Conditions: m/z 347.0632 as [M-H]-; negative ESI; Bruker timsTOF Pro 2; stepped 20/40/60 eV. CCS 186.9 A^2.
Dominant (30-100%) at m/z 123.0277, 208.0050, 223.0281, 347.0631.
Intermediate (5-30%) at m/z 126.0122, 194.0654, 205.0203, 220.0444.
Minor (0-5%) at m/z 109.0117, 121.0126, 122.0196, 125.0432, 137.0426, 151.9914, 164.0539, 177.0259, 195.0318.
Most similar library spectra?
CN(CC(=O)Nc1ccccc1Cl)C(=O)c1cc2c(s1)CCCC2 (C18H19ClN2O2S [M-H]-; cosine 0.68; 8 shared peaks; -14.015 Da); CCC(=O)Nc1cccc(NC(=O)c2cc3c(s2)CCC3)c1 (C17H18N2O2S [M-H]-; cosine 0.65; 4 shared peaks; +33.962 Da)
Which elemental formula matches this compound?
C17H17ClN2O2S
Fragment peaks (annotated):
223.0281 C10H8ClN2O2-, 208.0050 C9H5ClN2O2-, 123.0277 C7H7S-
Any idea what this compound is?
N-(3-chlorophenyl)-2-(1-{4H,5H,6H-cyclopenta[b]thiophen-2-yl}-N-methylformamido)acetamide
Best-matching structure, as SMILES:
CN(CC(=O)Nc1cccc(Cl)c1)C(=O)c1cc2c(s1)CCC2
